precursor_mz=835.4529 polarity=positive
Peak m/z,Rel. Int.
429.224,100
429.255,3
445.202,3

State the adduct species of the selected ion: [2M+Na]+. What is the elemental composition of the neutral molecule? C19H30N6O4. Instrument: Bruker timsTOF Pro 2. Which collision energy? 20 eV. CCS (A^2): 260.7.
